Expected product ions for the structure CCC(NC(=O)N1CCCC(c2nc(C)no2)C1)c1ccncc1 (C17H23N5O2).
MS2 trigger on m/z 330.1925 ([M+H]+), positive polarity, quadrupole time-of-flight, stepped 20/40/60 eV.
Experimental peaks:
- 330.1931: 100 C17H24N5O2+
- 194.0932: 58 C9H12N3O2+
- 163.0873: 57 C9H11N2O+
- 168.1138: 30 C8H14N3O+
- 134.0482: 26
- 139.0873: 23 C7H11N2O+
- 79.0427: 20 C5H5N+
- 106.0533: 15 C6H6N2+
- 120.0815: 15 C8H10N+
- 83.0250: 10 C3H3N2O+
- 84.0817: 5 C5H10N+
- 151.0872: 5 C8H11N2O+
- 82.0661: 5 C5H8N+
- 92.0500: 5 C6H6N+
- 135.0924: 3 C8H11N2+
- 166.0986: 3 C8H12N3O+
- 110.0610: 3 C6H8NO+
- 95.0494: 3 C6H7O+
- 165.0666: 2 C8H9N2O2+
Collision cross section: 178.9
